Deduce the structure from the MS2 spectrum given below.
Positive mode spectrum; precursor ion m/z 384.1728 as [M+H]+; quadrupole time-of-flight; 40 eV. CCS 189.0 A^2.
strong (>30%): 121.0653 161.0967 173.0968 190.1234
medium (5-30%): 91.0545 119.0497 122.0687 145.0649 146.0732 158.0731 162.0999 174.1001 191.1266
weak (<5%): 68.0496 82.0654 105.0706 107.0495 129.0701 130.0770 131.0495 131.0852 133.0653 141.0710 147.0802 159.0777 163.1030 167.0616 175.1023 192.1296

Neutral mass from [M+H]+: 384.1728 - 1.0073 = 383.1655 Da.
Accurate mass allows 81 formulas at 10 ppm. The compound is C21H22FN3O3 (+2.6 ppm, 12 rings plus double bonds).
Breaking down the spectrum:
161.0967 C11H13O+, loss of C10H10FN3O2
145.0649 C10H9O+, loss of C11H14FN3O2
129.0701 C10H9+, loss of C11H14FN3O3
121.0653 C8H9O+, loss of C13H14FN3O2
91.0545 C7H7+, loss of C14H16FN3O3; benzyl/tropylium
Product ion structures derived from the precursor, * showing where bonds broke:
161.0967 *CCCC(*)c1cccc(OC)c1
145.0649 *CCC(*)c1cccc(OC)c1
121.0653 *C(*)c1cccc(OC)c1
Identity: 3-[(4-fluorophenoxy)methyl]-5-{[2-(3-methoxyphenyl)pyrrolidin-1-yl]methyl}-1,2,4-oxadiazole, C21H22FN3O3, structure COc1cccc(C2CCCN2Cc2nc(COc3ccc(F)cc3)no2)c1.
